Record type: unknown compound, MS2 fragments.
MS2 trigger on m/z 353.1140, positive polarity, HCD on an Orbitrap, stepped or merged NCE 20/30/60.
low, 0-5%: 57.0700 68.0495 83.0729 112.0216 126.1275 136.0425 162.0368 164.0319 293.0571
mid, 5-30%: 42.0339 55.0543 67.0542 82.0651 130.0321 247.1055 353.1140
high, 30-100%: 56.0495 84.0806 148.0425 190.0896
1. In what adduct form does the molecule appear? [M+H]+
2. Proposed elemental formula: C14H19F3N2O3S
3. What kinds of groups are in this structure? sulfonamide; pyridine; pyrrolidine; trifluoromethyl
4. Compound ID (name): 2-{[1-(propane-2-sulfonyl)pyrrolidin-3-yl]methoxy}-6-(trifluoromethyl)pyridine
5. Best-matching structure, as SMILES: c1ccc(OCC2CCN(S(=O)(=O)C(C)C)C2)nc1C(F)(F)F
